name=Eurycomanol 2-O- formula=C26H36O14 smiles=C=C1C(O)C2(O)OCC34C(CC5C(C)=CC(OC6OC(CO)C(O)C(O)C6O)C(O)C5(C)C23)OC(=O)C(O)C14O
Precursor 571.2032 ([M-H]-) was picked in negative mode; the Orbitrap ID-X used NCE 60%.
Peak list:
59.0132	100	C2H3O2-
71.0132	43	C3H3O2-
283.1336	34	C18H19O3-
101.0238	26	C4H5O3-
89.0238	24	C3H5O3-
113.0238	15	C5H5O3-
125.0237	14	C6H5O3-
267.1021	14	C17H15O3-
99.0445	12	C5H7O2-
85.0288	11	C4H5O2-
299.1285	11	C18H19O4-
301.1443	10	C18H21O4-
255.1385	10
201.0914	9	C13H13O2-
271.1334	9	C17H19O3-
268.1101	9	C17H16O3-
285.1128	7	C17H17O4-
121.0652	7	C8H9O-
149.0601	6	C9H9O2-
239.1071	5	C16H15O2-
